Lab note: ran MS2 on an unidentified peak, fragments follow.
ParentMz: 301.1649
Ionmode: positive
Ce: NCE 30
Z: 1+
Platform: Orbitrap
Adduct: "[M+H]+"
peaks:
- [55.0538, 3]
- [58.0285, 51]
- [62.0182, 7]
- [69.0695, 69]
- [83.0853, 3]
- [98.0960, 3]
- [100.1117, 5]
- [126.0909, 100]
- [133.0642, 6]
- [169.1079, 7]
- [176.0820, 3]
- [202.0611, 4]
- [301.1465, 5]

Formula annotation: C16H20N4O2
Best-matching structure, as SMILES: CN(C(=O)NCc1noc(-c2ccccc2)n1)C1CCCC1
